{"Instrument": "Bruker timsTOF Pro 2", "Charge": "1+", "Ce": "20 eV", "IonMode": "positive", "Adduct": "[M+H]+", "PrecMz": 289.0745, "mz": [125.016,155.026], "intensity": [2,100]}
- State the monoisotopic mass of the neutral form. 288.0666
- Give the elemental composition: C15H13ClN2O2
- Assign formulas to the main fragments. 155.026 C8H8ClO+
- Equivalents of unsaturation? 10
- SMILES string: COc1ccc(Cl)c(Cn2ccc(C)c(C#N)c2=O)c1
